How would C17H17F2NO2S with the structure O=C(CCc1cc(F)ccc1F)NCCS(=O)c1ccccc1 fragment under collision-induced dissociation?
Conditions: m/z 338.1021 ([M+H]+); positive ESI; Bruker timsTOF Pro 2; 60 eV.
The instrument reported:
75.0241 5, 85.0534 14 (C4H7NO+), 101.0395 46, 107.0302 2, 121.0458 59,
127.0360 100 (C7H5F2+), 141.0518 62 (C8H7F2+), 212.0882 5 (C11H12F2NO+)
CCS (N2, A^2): 170.5
